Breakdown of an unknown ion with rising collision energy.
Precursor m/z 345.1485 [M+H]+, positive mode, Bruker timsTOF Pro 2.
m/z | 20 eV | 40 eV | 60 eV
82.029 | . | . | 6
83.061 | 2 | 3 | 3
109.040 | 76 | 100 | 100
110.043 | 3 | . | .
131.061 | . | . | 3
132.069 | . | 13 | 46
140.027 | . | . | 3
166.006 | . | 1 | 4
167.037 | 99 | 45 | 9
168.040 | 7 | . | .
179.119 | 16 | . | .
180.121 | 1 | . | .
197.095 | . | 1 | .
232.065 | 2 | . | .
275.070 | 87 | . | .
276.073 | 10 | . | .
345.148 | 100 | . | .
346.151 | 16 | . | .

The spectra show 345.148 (C18H22ClN4O+) as the strongest signal at low energy, with 109.040 (C5H5N2O+) taking its place at high energy.
- MS2 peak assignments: 275.070 C13H12ClN4O+, 179.119 C10H15N2O+, 167.037 C8H8ClN2+, 132.069 C8H8N2+, 109.040 C5H5N2O+
- From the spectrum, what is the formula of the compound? C18H21ClN4O
- Any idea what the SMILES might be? CCC(CC)n1ncc(C(=O)Nc2ccc(Cl)cc2CC#N)c1C
